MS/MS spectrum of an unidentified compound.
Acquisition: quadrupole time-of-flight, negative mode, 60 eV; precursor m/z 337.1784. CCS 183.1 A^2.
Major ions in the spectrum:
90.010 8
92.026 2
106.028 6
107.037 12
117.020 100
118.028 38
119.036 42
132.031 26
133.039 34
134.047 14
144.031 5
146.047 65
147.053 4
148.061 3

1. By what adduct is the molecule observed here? [M-H]-
2. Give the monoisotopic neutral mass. 338.1855
3. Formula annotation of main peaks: 148.061 C6H6N5-, 146.047 C6H4N5-, 134.047 C5H4N5-, 132.031 C5H2N5-, 119.036 C5H3N4-, 117.020 C5HN4-
4. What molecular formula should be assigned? C18H22N6O
5. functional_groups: methoxy; tertiary amine; aniline nitrogen; benzene ring; pyrrolidine; imidazole; pyrimidine
6. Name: N-[2-(2-methoxyphenyl)-2-(pyrrolidin-1-yl)ethyl]-7H-purin-6-amine
7. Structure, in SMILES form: COc1ccccc1C(CNc1ncnc2nc[nH]c12)N1CCCC1
